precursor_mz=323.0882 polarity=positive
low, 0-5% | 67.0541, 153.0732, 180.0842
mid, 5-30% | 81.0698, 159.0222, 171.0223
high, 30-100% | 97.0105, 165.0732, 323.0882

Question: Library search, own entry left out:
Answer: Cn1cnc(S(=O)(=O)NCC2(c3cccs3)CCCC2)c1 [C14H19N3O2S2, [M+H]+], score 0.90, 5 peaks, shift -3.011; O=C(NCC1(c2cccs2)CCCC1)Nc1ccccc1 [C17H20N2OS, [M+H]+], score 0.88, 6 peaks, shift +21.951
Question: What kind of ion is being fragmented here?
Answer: [M+H]+
Question: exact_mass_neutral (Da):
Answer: 322.0810
Question: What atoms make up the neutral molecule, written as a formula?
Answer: C15H18N2O2S2
Question: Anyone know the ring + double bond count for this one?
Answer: 8
Question: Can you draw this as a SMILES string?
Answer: O=S(=O)(NCC1(c2ccsc2)CCCC1)c1cccnc1
Question: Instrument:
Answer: Orbitrap ID-X
Question: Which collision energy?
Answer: NCE 20%
